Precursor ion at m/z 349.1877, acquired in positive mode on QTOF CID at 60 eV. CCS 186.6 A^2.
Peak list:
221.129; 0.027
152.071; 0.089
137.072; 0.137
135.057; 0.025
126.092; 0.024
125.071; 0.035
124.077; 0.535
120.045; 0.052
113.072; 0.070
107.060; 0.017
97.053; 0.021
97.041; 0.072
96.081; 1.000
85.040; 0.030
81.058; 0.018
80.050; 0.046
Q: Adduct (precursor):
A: [M+H]+
Q: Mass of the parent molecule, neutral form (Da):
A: 348.1798
Q: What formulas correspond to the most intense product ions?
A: 152.071 C8H10NO2+; 137.072 C7H9N2O+; 124.077 C7H10NO+; 120.045 C7H6NO+; 113.072 C5H9N2O+; 97.041 C4H5N2O+; 96.081 C6H10N+; 80.050 C5H6N+
Q: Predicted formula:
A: C17H24N4O4
Q: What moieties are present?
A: amide, pyrazole
Q: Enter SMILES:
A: CCCc1nc(C)c(C(=O)NC2COCC2Oc2cnn(CC)c2)o1
